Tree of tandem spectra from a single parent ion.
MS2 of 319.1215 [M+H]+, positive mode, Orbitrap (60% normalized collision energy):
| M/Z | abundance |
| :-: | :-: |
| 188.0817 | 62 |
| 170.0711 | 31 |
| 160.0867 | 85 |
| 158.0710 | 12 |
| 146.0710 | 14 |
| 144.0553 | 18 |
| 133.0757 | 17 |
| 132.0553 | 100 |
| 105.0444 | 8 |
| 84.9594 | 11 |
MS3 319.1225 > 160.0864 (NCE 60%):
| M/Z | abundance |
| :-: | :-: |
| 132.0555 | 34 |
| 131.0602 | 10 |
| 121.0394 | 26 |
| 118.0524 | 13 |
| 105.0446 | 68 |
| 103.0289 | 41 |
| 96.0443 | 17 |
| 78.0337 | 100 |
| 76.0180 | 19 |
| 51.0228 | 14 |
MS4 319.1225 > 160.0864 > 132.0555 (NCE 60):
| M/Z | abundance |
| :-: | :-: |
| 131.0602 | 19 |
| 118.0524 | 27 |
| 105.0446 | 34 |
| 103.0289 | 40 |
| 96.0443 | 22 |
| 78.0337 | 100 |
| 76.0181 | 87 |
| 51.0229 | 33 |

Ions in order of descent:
C15H19N4O2S+ -(C6H9NO2S)-> C9H10N3+ -(C2H4)-> C7H6N3+
Elemental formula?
C15H18N4O2S
Annotated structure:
N#Cc1cccnc1N1CCOC(C(=O)N2CCSCC2)C1
